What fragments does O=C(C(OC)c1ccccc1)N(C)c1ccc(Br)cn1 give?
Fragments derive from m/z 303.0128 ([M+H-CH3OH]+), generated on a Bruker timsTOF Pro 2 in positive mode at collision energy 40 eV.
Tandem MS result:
m/z:
91.0545, 103.0545, 155.9451, 167.0739, 195.0926, 224.0958, 275.0183, 303.0136
rel_int:
21, 10, 11, 7, 16, 9, 100, 19
CCS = 155.9
